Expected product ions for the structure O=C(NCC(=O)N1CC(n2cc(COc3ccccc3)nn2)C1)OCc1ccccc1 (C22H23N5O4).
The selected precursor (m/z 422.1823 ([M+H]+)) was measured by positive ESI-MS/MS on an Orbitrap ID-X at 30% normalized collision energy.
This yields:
# High (30-100%)
91.0538 [C7H7+]
# Mid (5-30%)
56.0492 [C3H6N+], 80.0490 [C5H6N+], 109.0755, 137.0704
# Low (0-5%)
82.0647 [C5H8N+], 110.0596, 120.0803 [C8H10N+], 147.0911, 176.0814 [C9H10N3O+], 221.0958
